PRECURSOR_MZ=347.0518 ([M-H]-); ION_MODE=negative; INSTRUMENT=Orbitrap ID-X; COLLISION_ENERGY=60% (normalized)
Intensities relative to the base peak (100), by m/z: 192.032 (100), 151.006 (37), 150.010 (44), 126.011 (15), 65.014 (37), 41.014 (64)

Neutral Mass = 348.0589
Precursor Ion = C16H10ClF2N4O-
Fragments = 65.014 C3HN2-
Formula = C16H11ClF2N4O
Rdbe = 12
Groups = amide; benzene ring; aryl fluoride; aryl chloride
Smiles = Cc1nc(C(=O)Nc2cc(F)cc(F)c2)nn1-c1cccc(Cl)c1
